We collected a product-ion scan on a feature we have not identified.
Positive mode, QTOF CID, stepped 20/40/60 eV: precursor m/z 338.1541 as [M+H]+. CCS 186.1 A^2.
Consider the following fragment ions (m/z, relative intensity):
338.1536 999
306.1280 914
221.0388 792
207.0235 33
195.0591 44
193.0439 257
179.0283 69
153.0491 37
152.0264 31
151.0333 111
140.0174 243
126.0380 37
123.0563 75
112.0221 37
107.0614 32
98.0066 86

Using [M+H]+, the arithmetic 338.1541 - 1.0073 gives 337.1468 Da for M.
My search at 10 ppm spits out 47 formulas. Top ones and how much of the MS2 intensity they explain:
C9H23N9OS2 +0.4 ppm, 82%
C16H23N3O3S +2.4 ppm, 99%
C15H25ClFNO4 +3.6 ppm, 81%
C11H24ClN7OS +4.9 ppm, 82%
C9H20FN9O2S +7.0 ppm, 86%
C16H23N3O3S (+2.4 ppm, RDBE 7) gives the best fit to the product ions.
Main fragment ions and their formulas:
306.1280 C15H20N3O2S+, loss of methanol (CH4O)
221.0388 C10H9N2O2S+, loss of C6H15NO
195.0591 C9H11N2OS+, loss of C7H13NO2
193.0439 C9H9N2OS+, loss of C7H15NO2
179.0283 C8H7N2OS+, loss of C8H17NO2
153.0491 C7H9N2S+, loss of C9H15NO3
151.0333 C7H7N2S+, loss of C9H17NO3
140.0174 C6H6NOS+, loss of C10H18N2O2
98.0066 C4H4NS+, loss of C12H20N2O3
Fragmentation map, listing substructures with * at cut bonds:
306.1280 *C(C)(CC)CNC(=O)c1sc(-c2c(C)noc2C)nc1C
221.0388 *C(=O)c1sc(-c2c(C)noc2C)nc1C
195.0591 *c1sc(-c2c(C)noc2C)nc1C
193.0439 *c1sc(-c2c(C)noc2C)nc1C
Solution: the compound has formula C16H23N3O3S and SMILES CCC(C)(CNC(=O)c1sc(-c2c(C)noc2C)nc1C)OC.
